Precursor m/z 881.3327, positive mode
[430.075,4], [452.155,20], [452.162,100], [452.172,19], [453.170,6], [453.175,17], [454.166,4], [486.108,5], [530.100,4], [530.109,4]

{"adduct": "[2M+Na]+", "formula": "C22H27N3O4S", "fragments": "452.162 C22H27N3NaO4S+", "rdbe": "11", "instrument": "Bruker timsTOF Pro 2", "collision_energy": "60 eV", "ccs": "275.2"}
